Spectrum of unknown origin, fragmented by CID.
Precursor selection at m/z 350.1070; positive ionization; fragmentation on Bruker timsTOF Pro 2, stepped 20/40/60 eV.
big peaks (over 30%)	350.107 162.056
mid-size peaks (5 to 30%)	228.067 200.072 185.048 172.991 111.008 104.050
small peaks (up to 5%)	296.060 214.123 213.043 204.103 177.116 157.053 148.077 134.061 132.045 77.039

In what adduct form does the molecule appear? [M+H]+. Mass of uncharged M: 349.0984. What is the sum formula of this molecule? C17H19NO5S. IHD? 9. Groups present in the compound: amide, sulfone, methoxy, benzene ring, furan. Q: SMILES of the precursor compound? O(C)c1cccc2c1CCCCN2C(=O)c1ccc(S(C)(=O)=O)o1.
